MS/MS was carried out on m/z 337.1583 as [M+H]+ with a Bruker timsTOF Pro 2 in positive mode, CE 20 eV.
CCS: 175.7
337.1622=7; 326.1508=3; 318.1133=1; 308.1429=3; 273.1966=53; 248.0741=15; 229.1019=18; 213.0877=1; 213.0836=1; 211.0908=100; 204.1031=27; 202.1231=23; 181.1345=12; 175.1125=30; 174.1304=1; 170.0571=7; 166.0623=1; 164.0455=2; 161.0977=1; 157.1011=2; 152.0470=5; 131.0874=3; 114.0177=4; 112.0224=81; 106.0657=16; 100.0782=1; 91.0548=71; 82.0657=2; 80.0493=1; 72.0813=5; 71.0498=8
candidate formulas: C17H21F5O (-0.7 ppm), C17H24N2O3S (+0.8 ppm), C18H25O4P (+5.9 ppm); 50 CHNOPSFCl formulas within 10 ppm
formula: C17H24N2O3S
diagnostic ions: 91.0548 = benzyl/tropylium
groups: amide; sulfonamide; benzene ring; piperidine
smiles: CN(C(=O)C1CCN(S(=O)(=O)Cc2ccccc2)CC1)C1CC1
